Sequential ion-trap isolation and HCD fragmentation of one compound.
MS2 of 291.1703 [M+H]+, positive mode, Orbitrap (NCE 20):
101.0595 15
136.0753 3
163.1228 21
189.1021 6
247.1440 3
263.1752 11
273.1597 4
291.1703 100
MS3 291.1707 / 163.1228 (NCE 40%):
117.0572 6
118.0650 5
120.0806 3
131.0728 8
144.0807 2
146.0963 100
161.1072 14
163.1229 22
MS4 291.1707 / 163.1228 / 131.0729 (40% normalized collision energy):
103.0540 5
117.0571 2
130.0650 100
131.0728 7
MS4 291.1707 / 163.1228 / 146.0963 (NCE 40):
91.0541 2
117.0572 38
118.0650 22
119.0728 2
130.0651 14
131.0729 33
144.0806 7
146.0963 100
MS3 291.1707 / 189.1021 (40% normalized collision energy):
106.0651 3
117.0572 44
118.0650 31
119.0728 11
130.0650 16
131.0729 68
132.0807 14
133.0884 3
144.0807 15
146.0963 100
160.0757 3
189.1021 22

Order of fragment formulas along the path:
C16H23N2O3+, minus C6H8O3 gives C10H15N2+, minus CH6N gives C9H9N+
C16H23N2O3+, minus C6H8O3 gives C10H15N2+, minus H3N gives C10H12N+
C16H23N2O3+, minus C5H10O2 gives C11H13N2O+
1. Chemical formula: C16H22N2O3
2. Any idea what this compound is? rac-2-{1-[(2R,3R)-3-methyl-1,4-dioxane-2-carbonyl]piperidin-4-yl}pyridine
3. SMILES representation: CC1OCCOC1C(=O)N1CCC(c2ccccn2)CC1
